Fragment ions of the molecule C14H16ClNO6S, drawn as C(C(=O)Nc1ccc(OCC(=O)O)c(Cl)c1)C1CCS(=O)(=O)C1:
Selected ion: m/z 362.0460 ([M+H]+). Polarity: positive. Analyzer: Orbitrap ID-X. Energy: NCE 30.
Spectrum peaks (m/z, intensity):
s (> 30 %): m/z 161.0267, 133.0317
m (5–30 %): m/z 179.0375, 202.0268
w (≤ 5 %): m/z 156.0211, 268.0378, 69.0697, 67.0541
